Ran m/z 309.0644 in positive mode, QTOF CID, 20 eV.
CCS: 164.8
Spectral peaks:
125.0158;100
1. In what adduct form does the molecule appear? [M+H]+
2. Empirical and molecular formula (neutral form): C14H13ClN2O4
3. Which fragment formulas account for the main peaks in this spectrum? 125.0158 C7H6Cl+
4. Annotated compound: 2-{N-[(2-chlorophenyl)methyl]-1-(5-methyl-1,2-oxazol-3-yl)formamido}acetic acid
5. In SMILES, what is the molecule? Cc1cc(C(=O)N(CC(=O)O)Cc2ccccc2Cl)no1
